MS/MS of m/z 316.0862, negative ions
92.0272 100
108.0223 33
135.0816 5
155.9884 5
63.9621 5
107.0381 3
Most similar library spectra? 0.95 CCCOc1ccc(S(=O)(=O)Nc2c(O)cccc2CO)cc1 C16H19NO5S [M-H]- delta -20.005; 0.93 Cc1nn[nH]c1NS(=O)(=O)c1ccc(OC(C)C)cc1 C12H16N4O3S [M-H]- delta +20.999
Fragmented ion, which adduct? [M-H]-
Possible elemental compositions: C13H19NO6S (+0.5 ppm), C12H14F3N5S (+4.0 ppm), C17H11N5O2 (+6.9 ppm); 55 CHNOPSFCl formulas within 10 ppm
What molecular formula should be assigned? C13H19NO6S
Which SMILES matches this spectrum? CC(C)Oc1ccc(S(=O)(=O)NC(C(=O)O)C(C)O)cc1
Record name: (2S,3S)-3-hydroxy-2-[4-(propan-2-yloxy)benzenesulfonamido]butanoic acid
Instrument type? Bruker timsTOF Pro 2
Which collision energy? 60 eV
CCS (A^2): 172.6
